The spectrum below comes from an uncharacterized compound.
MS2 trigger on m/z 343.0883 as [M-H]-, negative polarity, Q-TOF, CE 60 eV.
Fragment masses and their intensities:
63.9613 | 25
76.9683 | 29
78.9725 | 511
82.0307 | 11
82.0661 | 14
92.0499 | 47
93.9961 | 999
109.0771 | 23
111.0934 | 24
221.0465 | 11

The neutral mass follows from [M-H]- as 343.0883 + 1.0073 = 344.0956 Da.
formula_candidates=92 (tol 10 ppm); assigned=C15H21ClN2O3S; error=-1.6 ppm; rdbe=6
Observed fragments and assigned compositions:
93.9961 CH4NO2S-, loss of C14H16ClNO
92.0499 C6H6N-, loss of C9H14ClNO3S
Bond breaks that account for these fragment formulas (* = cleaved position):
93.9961 *NS(C)(=O)=O
Record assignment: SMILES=Cc1cc(Cl)cc(C(=O)NCC2CCCC2NS(C)(=O)=O)c1; formula=C15H21ClN2O3S
